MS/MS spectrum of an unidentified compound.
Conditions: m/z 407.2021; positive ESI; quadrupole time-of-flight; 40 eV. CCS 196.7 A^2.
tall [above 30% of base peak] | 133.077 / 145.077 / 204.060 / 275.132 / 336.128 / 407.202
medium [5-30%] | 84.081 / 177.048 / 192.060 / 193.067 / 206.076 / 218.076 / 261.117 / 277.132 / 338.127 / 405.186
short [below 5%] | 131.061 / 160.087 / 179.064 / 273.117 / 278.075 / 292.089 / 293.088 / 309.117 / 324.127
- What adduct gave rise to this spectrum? [M+H]+
- What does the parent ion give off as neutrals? C4H9N (pyrrolidine) to 336.128
- State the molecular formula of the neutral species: C22H26N6S
- What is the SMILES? Cc1sc2nc(CN3CCCC3)nc(NCc3nc4ccccc4n3C)c2c1C
